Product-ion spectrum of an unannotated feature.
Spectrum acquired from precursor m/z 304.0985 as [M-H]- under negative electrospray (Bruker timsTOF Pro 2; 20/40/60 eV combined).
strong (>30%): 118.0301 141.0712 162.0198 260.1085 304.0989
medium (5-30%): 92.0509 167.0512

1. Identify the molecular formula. C19H15NO3
2. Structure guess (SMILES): O=C(Cc1cccc2ccccc12)Nc1ccc(C(=O)O)cc1
3. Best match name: 4-[2-(naphthalen-1-yl)acetamido]benzoic acid
